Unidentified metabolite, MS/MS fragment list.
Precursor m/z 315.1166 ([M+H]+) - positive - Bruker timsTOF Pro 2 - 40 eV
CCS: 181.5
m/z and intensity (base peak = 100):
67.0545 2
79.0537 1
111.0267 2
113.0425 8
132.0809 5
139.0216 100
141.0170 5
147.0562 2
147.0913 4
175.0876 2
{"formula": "C17H18N2O2S", "name": "4,5-dimethyl-N-(2-oxo-2,3,4,5-tetrahydro-1H-1-benzazepin-7-yl)thiophene-2-carboxamide", "smiles": "Cc1cc(C(=O)Nc2ccc3c(c2)CCCC(=O)N3)sc1C"}
